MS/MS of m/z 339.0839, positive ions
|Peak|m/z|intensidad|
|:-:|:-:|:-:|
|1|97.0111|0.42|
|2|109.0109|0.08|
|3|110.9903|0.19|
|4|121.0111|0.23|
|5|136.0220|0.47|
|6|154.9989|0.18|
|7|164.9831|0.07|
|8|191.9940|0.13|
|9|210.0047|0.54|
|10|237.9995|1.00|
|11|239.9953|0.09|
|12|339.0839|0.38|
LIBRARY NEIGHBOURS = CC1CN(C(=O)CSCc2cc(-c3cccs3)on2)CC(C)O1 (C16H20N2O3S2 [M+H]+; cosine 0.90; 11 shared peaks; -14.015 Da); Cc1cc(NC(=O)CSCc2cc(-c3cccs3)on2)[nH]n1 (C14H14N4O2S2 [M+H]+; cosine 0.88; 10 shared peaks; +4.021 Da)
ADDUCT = [M+H]+
CANDIDATE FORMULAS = C15H18N2O3S2 (+2.2 ppm), C8H7F5N10 (-2.7 ppm), C14H21Cl2FN2S (-6.0 ppm), C15H15FN2O4S (+8.8 ppm); 109 CHNOPSFCl formulas within 10 ppm
FORMULA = C15H18N2O3S2
SMILES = O=C(CSCc1cc(-c2cccs2)on1)NC1CCOCC1
INSTRUMENT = Bruker timsTOF Pro 2
COLLISION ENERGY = 20/40/60 eV combined
CCS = 183.5
